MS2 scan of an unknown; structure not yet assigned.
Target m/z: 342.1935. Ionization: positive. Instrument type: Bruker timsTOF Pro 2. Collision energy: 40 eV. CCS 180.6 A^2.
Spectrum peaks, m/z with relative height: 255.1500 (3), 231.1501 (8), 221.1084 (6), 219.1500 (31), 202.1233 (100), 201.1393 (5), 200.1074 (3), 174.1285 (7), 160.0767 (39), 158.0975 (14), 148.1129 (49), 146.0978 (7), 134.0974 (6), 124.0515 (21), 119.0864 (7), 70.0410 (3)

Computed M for [M+H]+: 342.1935 - 1.0073 = 341.1862
Taking C18H23N5O2 from the 30 candidates at 10 ppm (+3.1 ppm error, RDBE 10).
Annotated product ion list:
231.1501 C14H19N2O+, loss of C4H5N3O
219.1500 C13H19N2O+, loss of C5H5N3O
202.1233 C13H16NO+, loss of C5H8N4O
174.1285 C12H16N+, loss of C6H8N4O2
160.0767 C10H10NO+, loss of C8H14N4O
158.0975 C11H12N+, loss of C7H12N4O2
148.1129 C10H14N+, loss of C8H10N4O2
146.0978 C10H12N+, loss of C8H12N4O2
124.0515 C5H6N3O+, loss of C13H18N2O
In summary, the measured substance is Cc1cc(C)c(N2CCC(NC(=O)CCn3cncn3)C2=O)c(C)c1, of composition C18H23N5O2.
